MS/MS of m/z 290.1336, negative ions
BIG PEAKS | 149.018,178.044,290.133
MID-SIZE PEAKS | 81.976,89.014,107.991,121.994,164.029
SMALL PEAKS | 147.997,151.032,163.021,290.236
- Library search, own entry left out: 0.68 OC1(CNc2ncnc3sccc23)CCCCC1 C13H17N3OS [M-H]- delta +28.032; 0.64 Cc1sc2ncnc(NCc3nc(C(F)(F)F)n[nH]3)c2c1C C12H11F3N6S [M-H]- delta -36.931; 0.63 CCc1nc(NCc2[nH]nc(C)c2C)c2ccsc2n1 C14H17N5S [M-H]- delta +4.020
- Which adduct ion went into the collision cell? [M-H]-
- Formula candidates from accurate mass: C15H21N3OS (+1.2 ppm), C13H26NO2PS (-4.5 ppm), C8H18FN9S (+6.5 ppm); 21 CHNOPSFCl formulas within 10 ppm
- Formula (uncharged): C15H21N3OS
- MS2 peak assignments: 178.044 C8H8N3S-; 164.029 C7H6N3S-; 149.018 C7H5N2S-; 147.997 C6H2N3S-
- Structure, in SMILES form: Cc1nc(NCC2(O)CCCC2(C)C)c2ccsc2n1
- Record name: 2,2-dimethyl-1-[({2-methylthieno[2,3-d]pyrimidin-4-yl}amino)methyl]cyclopentan-1-ol
- MS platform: Bruker timsTOF Pro 2
- Collision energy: stepped 20/40/60 eV
- CCS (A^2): 172.0
